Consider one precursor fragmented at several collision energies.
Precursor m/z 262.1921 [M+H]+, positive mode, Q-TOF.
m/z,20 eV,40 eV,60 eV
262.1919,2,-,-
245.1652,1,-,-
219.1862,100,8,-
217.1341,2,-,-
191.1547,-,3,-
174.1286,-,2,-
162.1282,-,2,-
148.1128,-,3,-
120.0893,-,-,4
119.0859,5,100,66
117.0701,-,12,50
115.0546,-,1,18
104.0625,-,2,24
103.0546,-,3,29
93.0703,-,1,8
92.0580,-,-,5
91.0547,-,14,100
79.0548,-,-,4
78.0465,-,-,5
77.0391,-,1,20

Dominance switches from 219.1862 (C14H23N2+) to 91.0547 (C7H7+) across the collision energy range.
FORMULA: C15H23N3O
SMILES: Cc1ccc(CCN2CCCN(C(N)=O)CC2)cc1
